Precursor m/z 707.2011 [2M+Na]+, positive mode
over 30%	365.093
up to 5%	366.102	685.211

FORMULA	C13H13F3N6O2
INSTRUMENT	Bruker timsTOF Pro 2
COLLISION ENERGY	20 eV
CCS	234.8
